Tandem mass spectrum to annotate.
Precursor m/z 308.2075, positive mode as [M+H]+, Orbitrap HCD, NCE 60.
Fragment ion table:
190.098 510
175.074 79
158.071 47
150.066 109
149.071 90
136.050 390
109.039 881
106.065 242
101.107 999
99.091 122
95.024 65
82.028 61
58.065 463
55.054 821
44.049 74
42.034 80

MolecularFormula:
C15H25N5O2
Resolved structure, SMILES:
c1cc(C(=O)NCC(C)(C)N2CCN(C)CC2)nc(OC)n1
